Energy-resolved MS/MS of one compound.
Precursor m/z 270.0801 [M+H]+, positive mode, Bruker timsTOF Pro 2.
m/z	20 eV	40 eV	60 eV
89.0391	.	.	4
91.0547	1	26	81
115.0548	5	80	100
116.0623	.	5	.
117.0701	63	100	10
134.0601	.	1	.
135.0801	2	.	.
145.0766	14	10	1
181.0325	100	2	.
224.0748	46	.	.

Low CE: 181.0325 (C9H9O2S+) most intense. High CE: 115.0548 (C9H7+) most intense.
{"fragments": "224.0748 C11H14NO2S+, 181.0325 C9H9O2S+, 117.0701 C9H9+, 115.0548 C9H7+, 91.0547 C7H7+", "formula": "C12H15NO4S", "smiles": "CN(CC(=O)O)S(=O)(=O)c1ccc2c(c1)CCC2"}
